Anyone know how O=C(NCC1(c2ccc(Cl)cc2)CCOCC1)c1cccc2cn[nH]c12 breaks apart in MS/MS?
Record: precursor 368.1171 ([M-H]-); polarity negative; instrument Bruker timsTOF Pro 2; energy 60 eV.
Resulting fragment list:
```text
193.0412 Th / 3
172.0523 Th / 2 = C9H6N3O-
159.0820 Th / 60 = C11H11O-
142.0403 Th / 3 = C8H4N3-
129.0703 Th / 85 = C10H9-
117.0450 Th / 100 = C7H5N2-
116.0356 Th / 3
90.0346 Th / 2
```
